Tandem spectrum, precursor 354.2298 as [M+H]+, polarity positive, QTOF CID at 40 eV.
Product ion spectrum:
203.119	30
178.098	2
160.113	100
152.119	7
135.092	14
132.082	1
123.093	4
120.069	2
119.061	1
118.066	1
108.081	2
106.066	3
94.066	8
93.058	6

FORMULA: C20H27N5O
GROUPS: urea, pyridine, pyrazole
SMILES: Cn1ncc(C2CC2)c1CNC(=O)NC1CCCC1Cc1ccccn1
NAME: 3-[(4-cyclopropyl-1-methyl-1H-pyrazol-5-yl)methyl]-1-{2-[(pyridin-2-yl)methyl]cyclopentyl}urea
